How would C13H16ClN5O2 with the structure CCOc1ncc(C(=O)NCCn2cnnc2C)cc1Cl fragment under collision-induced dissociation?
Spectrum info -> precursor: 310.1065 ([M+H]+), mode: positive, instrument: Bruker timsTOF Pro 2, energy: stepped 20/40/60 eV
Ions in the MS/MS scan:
72.984 15
127.990 23 C5H3ClNO+
155.985 76 C6H3ClNO2+
199.028 49 C8H8ClN2O2+
227.059 100 C10H12ClN2O2+
